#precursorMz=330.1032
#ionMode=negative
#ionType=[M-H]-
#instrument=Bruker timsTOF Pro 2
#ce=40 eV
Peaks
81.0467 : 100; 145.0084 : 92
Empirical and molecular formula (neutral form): C15H17N5O2S
Elemental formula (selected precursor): C15H16N5O2S-
MS2 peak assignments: 145.0084 C4H5N2O2S-, 81.0467 C4H5N2-
Connectivity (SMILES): Cn1cc(S(=O)(=O)Nc2ccc3[nH]c(C4CCC4)nc3c2)cn1
